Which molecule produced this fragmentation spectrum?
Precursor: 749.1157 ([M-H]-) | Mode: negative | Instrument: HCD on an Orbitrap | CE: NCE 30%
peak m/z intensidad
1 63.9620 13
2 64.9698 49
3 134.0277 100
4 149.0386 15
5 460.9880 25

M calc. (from [M-H]-): 749.1157 + 1.0073 = 750.1230 Da
1015 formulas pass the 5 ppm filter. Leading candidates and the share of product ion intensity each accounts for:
C36H26F4N4O6S2 0.0 ppm, 100%
C35H29Cl2FN6O6S -0.1 ppm, 100%
C33H31Cl2F3N6O3S2 +0.2 ppm, 100%
C33H31Cl2F3N6O3S2 and C36H26F4N4O6S2 explain the fragments about equally well. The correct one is C33H31Cl2F3N6O3S2 (+0.2 ppm, RDBE 19).
Subformula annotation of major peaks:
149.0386 C4H9N2O2S-, loss of C29H21Cl2F3N4OS
134.0277 C4H8NO2S-, loss of C29H22Cl2F3N5OS
64.9698 HO2S-, loss of C33H29Cl2F3N6OS
63.9620 O2S-, loss of C33H30Cl2F3N6OS
Product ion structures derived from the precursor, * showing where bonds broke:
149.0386 *NS(=O)(=O)N1CCCC1
134.0277 *S(=O)(=O)N1CCCC1
It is CB1-IN-1, C33H31Cl2F3N6O3S2; SMILES string O=C(NN1CCCCC1)c1nn(-c2ccc(Cl)cc2Cl)c(-c2ccc(C#Cc3ccc(C(F)(F)F)cc3)s2)c1CNS(=O)(=O)N1CCCC1.
